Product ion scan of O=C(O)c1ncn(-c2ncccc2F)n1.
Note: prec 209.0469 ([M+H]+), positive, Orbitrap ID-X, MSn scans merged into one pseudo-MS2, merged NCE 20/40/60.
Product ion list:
MZ | Abundance (%)
50.0151 | 4
51.0229 | 2
57.0135 | 6
69.0134 | 4
75.0103 | 7
76.0181 | 43
82.0286 | 24
84.0243 | 5
86.0400 | 2
96.0243 | 17
111.0352 | 25
114.0349 | 94
123.0352 | 3
163.0414 | 8
209.0470 | 100
